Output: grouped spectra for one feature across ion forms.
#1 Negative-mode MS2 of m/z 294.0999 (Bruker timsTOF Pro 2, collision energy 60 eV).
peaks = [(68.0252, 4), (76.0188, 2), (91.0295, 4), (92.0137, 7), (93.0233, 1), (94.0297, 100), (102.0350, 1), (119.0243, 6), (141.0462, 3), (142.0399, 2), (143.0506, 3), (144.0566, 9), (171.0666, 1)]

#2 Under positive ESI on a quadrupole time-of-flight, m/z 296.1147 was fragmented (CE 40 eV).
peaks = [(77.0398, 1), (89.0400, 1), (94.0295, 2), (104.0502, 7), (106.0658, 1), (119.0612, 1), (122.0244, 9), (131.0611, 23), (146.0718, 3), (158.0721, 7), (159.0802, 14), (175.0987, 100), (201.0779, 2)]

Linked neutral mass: 295.1072 from 294.0999 as [M-H]-; 295.1074 from 296.1147 as [M+H]+
FORMULA	C15H13N5O2
FRAGMENTS	from the [M-H]- precursor, 144.0566 C8H6N3-, 119.0243 C6H3N2O-, 94.0297 C5H4NO-, 92.0137 C5H2NO-, 68.0252 C2H2N3-
SMILES	O=C(NCc1ccc(-n2cncn2)cc1)c1cccnc1O
